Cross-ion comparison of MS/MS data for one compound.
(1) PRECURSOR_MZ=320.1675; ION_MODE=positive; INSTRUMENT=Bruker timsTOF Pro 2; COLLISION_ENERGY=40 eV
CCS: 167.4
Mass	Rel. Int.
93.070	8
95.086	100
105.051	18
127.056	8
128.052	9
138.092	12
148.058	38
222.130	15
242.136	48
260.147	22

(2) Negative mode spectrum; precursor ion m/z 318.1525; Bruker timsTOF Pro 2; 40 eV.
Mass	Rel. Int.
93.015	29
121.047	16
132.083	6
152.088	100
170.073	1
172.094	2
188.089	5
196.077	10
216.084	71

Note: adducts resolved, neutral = 319.1602 from 320.1675 as [M+H]+; 319.1598 from 318.1525 as [M-H]-.
{"formula": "C15H23F2NO4", "fragments": "from the [M-H]- precursor, 216.084 C10H12F2NO2-, 196.077 C10H11FNO2-, 188.089 C9H12F2NO-, 121.047 C5H7F2O-, 93.015 C3H3F2O-", "smiles": "COC(=O)C1(NC(=O)C(F)(F)C2(O)CCC2)CCCCCC1"}
